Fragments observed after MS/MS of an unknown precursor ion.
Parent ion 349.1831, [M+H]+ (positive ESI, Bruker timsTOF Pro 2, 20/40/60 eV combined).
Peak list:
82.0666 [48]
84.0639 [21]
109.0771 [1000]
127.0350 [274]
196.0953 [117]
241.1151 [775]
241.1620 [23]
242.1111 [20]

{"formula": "C18H22F2N4O", "groups": "lactam; secondary amine; benzene ring; pyrazole; aryl fluoride", "smiles": "CC(NC1CCCN(Cc2ccc(F)cc2F)C1=O)c1ccnn1C"}
